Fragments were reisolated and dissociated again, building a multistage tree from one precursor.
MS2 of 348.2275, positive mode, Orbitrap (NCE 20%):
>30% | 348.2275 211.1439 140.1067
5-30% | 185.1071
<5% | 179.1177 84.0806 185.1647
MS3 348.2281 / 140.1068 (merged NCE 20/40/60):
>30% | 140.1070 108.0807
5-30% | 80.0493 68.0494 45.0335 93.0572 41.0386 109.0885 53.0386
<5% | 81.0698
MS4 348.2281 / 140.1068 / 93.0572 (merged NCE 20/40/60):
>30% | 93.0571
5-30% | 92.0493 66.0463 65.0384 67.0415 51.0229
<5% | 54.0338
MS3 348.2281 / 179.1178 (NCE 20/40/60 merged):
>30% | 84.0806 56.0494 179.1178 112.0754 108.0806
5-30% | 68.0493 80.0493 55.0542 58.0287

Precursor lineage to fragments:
C19H30N3O3+, minus C11H16N2O2 gives C8H14NO+, minus C2H7O gives C6H7N+
C19H30N3O3+, minus C9H15NO2 gives C10H15N2O+
{"adduct": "[M+H]+", "formula": "C19H29N3O3", "smiles": "CCOc1ccccc1NC(=O)N1CCC(N2CCC(OC)C2)CC1"}
